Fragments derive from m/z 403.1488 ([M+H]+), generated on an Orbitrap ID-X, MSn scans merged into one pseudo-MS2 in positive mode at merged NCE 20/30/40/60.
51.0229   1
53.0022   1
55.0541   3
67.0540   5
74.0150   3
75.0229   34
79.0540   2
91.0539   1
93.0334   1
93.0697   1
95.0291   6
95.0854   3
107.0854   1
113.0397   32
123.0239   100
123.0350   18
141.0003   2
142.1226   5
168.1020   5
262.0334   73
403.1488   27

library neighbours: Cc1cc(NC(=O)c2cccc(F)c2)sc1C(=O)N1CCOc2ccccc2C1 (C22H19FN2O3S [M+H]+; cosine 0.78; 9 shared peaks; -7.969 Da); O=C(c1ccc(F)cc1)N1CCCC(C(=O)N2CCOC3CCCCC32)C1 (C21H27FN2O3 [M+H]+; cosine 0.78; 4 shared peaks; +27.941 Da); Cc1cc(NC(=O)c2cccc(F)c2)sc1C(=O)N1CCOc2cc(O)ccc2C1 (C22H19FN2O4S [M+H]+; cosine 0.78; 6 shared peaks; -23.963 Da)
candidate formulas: C21H23FN2O3S (+0.5 ppm), C14H23FN8OS2 (-1.3 ppm), C18H27ClF4OS (+2.0 ppm), C9H23F5N8S2 (+2.0 ppm), C15H26Cl2F2N4O2 (+3.6 ppm); 78 CHNOPSFCl formulas within 5 ppm
formula: C21H23FN2O3S
precursor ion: C21H24FN2O3S+
fragments: 262.0334 C13H9FNO2S+; 142.1226 C8H16NO+; 123.0239 C7H4FO+; 95.0291 C6H4F+; 75.0229 C6H3+
smiles: Cc1cc(NC(=O)c2cccc(F)c2)sc1C(=O)N1CC(C2CCOCC2)C1
